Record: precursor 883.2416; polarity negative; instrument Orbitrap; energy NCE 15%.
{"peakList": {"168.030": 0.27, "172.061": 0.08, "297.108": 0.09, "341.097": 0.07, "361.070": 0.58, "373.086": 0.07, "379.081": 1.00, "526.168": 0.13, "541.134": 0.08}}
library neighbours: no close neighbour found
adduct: [M-H]-
neutral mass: 884.2487
formula: C41H44N2O20
groups: ketone; phenol; alcohol; methoxy; nitro; carbamate; glycoside
name: Daun02
smiles: COc1cccc2c1C(=O)c1c(O)c3c(c(O)c1C2=O)CC(O)(C(C)=O)CC3OC1CC(NC(=O)OCc2ccc(OC3OC(CO)C(O)C(O)C3O)c([N+](=O)[O-])c2)C(O)C(C)O1
